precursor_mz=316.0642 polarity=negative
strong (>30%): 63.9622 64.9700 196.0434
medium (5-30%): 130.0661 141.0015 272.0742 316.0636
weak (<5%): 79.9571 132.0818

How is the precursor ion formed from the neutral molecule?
[M-H]-
Mass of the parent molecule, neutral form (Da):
317.0722
Formulas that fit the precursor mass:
C13H13F2NO6 (+1.2 ppm), C16H15NO4S (-2.2 ppm), C14H9F2N5O2 (-3.0 ppm), C8H17ClFN5O3S (-3.1 ppm), C20H7N5 (+4.2 ppm); 29 CHNOPSFCl formulas within 5 ppm
Which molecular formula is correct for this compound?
C16H15NO4S
Identify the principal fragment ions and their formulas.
272.0742 C15H14NO2S-, 196.0434 C9H10NO2S-, 141.0015 C6H5O2S-, 64.9700 HO2S-, 63.9622 O2S-
What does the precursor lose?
CO2 (carbon dioxide) to 272.0742
Number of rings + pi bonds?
10
Compound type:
Tetrahydroisoquinolines
What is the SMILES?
O=C(O)c1cccc(S(=O)(=O)N2CCc3ccccc3C2)c1
Instrument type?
Orbitrap ID-X, MSn scans merged into one pseudo-MS2
CE:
stepped or merged NCE 20/30/40/60
